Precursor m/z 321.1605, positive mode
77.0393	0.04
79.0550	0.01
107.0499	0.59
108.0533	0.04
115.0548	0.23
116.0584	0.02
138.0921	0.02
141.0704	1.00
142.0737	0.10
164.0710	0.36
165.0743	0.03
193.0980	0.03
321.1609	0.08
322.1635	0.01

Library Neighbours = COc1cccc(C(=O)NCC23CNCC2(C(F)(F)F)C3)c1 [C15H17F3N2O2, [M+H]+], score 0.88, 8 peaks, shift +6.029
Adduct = [M+H]+
Formula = C20H20N2O2
Precursor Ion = C20H21N2O2+
Smiles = CN(Cc1cccc(O)c1)C(=O)NCc1cccc2ccccc12
Instrument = Bruker timsTOF Pro 2
Collision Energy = 20/40/60 eV combined
Ccs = 173.8
